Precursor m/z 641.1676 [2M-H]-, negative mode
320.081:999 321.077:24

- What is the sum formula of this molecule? C15H16ClN3O3
- Assign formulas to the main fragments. 320.081 C15H15ClN3O3-
- Hydrogen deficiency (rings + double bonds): 9
- MS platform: Bruker timsTOF Pro 2
- Collision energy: 20 eV
- CCS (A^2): 257.2
